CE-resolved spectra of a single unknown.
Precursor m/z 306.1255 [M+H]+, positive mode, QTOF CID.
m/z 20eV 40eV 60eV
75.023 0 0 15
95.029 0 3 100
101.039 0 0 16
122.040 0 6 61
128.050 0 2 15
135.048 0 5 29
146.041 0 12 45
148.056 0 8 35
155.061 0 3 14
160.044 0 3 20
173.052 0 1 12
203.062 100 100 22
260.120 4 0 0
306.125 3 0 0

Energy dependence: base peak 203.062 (C11H8FN2O+) at low CE -> 95.029 (C6H4F+) at high CE.
What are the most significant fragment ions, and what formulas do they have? 203.062 C11H8FN2O+; 173.052 C10H6FN2+; 160.044 C9H5FN2+; 155.061 C10H7N2+; 146.041 C9H5FN+; 95.029 C6H4F+; 75.023 C6H3+. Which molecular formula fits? C15H16FN3O3. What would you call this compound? (2R)-2-{1-[1-(4-fluorophenyl)-4-methyl-1H-pyrazol-3-yl]-N-methylformamido}propanoic acid. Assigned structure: Cc1cn(-c2ccc(F)cc2)nc1C(=O)N(C)C(C)C(=O)O.
